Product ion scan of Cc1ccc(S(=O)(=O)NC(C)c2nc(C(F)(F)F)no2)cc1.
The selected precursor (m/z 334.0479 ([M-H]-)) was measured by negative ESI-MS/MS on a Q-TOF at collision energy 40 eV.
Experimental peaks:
63.9629	6	O2S-
91.0551	4	C7H7-
132.0806	7
155.0174	31	C7H7O2S-
196.0449	100
197.0524	2
